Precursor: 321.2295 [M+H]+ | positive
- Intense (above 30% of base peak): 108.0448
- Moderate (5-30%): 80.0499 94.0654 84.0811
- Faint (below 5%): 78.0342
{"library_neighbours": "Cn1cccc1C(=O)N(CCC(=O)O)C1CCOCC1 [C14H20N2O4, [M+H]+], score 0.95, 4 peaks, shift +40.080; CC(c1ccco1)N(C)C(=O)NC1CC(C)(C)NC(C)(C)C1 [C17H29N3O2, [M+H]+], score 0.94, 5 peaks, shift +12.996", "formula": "C17H28N4O2", "fragments": "108.0448 C6H6NO+; 94.0654 C6H8N+; 84.0811 C5H10N+; 80.0499 C5H6N+", "diagnostic_ions": "84.0811 = tetrahydropyridinium (piperidine type)", "rdbe": "6", "smiles": "CC(C)NC(=O)CN(C)C1CCN(C(=O)c2cccn2C)CC1", "instrument": "Bruker timsTOF Pro 2", "collision_energy": "60 eV", "ccs": "185.9"}
